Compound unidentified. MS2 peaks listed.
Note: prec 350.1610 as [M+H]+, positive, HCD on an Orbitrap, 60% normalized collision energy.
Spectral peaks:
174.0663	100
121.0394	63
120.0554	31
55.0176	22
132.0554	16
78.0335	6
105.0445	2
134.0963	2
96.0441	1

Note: [M+H]+ assumed; M = 350.1610 - 1.0073 = 349.1537 Da.
Filtering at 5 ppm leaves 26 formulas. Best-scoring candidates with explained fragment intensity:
C19H19N5O2 -0.4 ppm, 100%
C10H21FN9O2P -0.8 ppm, 100%
C16H20FN5O3 -3.7 ppm, 100%
Tie-break: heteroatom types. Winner C19H19N5O2 (-0.4 ppm, RDBE 13); runner-up C16H20FN5O3 needs more element kinds.
How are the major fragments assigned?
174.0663 C9H8N3O+, loss of C10H12N2O
132.0554 C7H6N3+, loss of C12H14N2O2
120.0554 C6H6N3+, loss of C13H14N2O2
78.0335 C5H4N+, loss of C14H16N4O2
55.0176 C3H3O+, loss of C16H17N5O
It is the C19H19N5O2 compound drawn as O=C(Nc1ccc(C)c(C)c1)N1CC(c2nc(-c3cccnc3)no2)C1.
